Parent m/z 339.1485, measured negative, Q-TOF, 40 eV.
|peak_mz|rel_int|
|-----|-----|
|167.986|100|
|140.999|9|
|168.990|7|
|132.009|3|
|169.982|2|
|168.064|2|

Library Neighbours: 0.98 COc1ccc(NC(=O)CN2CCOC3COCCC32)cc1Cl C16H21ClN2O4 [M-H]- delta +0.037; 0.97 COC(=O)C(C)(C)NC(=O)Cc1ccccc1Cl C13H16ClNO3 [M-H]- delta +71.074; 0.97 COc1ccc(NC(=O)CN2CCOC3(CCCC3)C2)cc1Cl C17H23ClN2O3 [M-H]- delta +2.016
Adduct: [M-H]-
Candidate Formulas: C17H25ClN2O3 (+1.2 ppm), C13H26FN2O5P (-1.6 ppm), C14H25FO8 (+7.1 ppm), C15H24ClF3N2O (+8.4 ppm); 47 CHNOPSFCl formulas within 10 ppm
Formula: C17H25ClN2O3
Fragments: 167.986 C7H3ClNO2-
Smiles: O=C(Nc1ccc(OC)c(Cl)c1)C(NC1CCOCC1)C(C)C
